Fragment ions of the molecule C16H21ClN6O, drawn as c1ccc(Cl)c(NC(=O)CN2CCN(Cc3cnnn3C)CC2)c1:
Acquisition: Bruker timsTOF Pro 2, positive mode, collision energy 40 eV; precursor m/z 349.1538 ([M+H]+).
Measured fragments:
5-30% at m/z 68.0500 [C4H6N+] / 82.0526 [C4H6N2+] / 82.0653 [C5H8N+] / 83.0608 [C4H7N2+] / 95.0606 [C5H7N2+] / 96.0565 [C4H6N3+] / 97.0768 [C5H9N2+] / 140.0270 [C7H7ClN+] / 266.1053 [C13H17ClN3O+].
>30% at m/z 98.0846 [C5H10N2+] / 111.0924 [C6H11N2+].
